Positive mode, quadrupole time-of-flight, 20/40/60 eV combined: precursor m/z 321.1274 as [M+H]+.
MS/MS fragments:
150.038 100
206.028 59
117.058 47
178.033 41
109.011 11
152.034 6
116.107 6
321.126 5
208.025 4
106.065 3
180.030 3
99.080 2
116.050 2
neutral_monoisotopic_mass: 320.1195
Looking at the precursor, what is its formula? C16H21N2O3S+
Base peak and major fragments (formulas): 206.028 C10H8NO2S+, 150.038 C8H8NS+, 117.058 C8H7N+
Peak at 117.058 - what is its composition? C8H7N+
Which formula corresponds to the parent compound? C16H20N2O3S
List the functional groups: amide, lactam, thioether, benzene ring
What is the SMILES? CC(NC(=O)CN1C(=O)CSc2ccccc21)C1CCCO1
